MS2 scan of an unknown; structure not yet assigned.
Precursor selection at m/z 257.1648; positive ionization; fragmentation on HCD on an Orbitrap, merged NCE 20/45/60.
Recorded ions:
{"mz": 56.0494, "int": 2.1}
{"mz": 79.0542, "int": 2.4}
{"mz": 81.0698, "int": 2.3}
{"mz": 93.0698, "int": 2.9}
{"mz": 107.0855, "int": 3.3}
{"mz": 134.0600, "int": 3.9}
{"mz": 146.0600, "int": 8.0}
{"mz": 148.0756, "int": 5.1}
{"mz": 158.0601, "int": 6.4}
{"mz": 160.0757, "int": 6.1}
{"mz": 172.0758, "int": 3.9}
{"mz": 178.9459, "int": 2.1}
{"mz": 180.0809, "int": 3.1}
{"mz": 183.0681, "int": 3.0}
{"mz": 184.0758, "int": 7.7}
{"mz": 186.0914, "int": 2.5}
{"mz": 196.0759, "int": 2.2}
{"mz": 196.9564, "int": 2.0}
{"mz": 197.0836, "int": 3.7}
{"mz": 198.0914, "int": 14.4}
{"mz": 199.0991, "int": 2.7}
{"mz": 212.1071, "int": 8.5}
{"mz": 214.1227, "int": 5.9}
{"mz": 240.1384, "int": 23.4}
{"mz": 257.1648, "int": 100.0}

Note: [M+H]+ assumed; M = 257.1648 - 1.0073 = 256.1575 Da.
5 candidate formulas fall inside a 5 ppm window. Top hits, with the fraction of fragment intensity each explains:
C16H20N2O -0.2 ppm, 93%
C8H22ClFN6 -1.3 ppm, 64%
C6H18F2N8O +1.4 ppm, 77%
Final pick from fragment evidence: C16H20N2O, at -0.2 ppm, RDBE 8.
Going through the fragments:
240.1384 C16H18NO+, loss of ammonia (H3N)
212.1071 C14H14NO+, loss of C2H7N
198.0914 C13H12NO+, loss of C3H9N
184.0758 C12H10NO+, loss of C4H11N
146.0600 C9H8NO+, loss of C7H13N
What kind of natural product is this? Alkaloids; Pseudoalkaloids; Terpenoid alkaloids
The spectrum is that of huperzine b, C16H20N2O, SMILES CC1=CC2Cc3[nH]c(=O)ccc3C3(C1)NCCCC23.
